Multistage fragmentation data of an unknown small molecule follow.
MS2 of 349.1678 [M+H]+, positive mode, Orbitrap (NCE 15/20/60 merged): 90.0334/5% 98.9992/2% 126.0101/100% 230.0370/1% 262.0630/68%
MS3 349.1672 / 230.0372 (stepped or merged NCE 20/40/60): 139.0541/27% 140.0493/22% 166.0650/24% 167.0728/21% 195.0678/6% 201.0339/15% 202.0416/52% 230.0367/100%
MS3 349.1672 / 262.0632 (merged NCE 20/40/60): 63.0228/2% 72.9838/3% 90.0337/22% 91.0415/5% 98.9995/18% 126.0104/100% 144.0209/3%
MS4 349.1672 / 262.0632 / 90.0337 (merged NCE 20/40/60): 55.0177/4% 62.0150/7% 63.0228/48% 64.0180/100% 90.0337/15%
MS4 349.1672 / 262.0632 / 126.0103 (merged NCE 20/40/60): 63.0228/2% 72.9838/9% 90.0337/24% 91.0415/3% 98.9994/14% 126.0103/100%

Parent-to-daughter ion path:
C19H26ClN2O2+, minus C6H17NO gives C13H9ClNO+
C19H26ClN2O2+, minus C5H13N gives C14H13ClNO2+, minus C8H9ClO2 gives C6H4N+
C19H26ClN2O2+, minus C5H13N gives C14H13ClNO2+, minus C8H8O2 gives C6H5ClN+
Question: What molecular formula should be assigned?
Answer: C19H25ClN2O2
Question: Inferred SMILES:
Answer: CCCCCNCc1ccc(OCc2ccc(Cl)nc2)c(OC)c1
